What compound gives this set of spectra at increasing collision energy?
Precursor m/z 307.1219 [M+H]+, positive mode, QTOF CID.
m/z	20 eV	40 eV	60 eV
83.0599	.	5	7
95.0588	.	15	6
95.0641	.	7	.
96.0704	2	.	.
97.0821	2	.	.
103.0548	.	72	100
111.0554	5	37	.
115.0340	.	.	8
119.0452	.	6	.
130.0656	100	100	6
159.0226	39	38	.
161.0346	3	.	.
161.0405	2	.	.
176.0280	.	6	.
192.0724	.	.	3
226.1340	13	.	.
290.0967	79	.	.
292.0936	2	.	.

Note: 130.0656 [C9H8N+] is the top peak at low CE, replaced by 103.0548 [C8H7+] once the energy is high.
Label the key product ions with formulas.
290.0967 C14H16N3O2S+; 159.0226 C5H7N2O2S+; 130.0656 C9H8N+; 103.0548 C8H7+; 95.0588 C5H7N2+
Formula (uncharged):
C14H18N4O2S
Which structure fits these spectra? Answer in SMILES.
Cc1cnn(C)c1S(=O)(=O)NC1Cc2ccccc2C1N
